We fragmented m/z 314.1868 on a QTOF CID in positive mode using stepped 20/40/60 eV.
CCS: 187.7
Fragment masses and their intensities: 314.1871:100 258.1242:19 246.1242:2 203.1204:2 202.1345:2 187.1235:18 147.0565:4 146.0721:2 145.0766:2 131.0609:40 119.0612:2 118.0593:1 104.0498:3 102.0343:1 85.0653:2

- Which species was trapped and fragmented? [M+H]+
- What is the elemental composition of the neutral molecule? C18H23N3O2
- Structure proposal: c1cc(N2CCCCC2)ccc1-c1noc(C2CCCCO2)n1
